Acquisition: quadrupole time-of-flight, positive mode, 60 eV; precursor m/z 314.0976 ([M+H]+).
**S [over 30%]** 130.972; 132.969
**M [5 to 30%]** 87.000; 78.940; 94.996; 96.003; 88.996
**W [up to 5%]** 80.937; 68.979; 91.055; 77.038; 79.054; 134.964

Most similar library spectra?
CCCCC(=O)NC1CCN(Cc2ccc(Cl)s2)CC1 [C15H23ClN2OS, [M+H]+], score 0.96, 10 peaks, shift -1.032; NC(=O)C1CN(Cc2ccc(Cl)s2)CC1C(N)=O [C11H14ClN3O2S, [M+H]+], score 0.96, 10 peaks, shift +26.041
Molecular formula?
C15H20ClNO2S
Proposed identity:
N-[(5-chlorothiophen-2-yl)methyl]-2-{3-hydroxyspiro[3.3]heptan-1-yl}-N-methylacetamide
Candidate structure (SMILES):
CN(Cc1ccc(Cl)s1)C(=O)CC1CC(O)C12CCC2
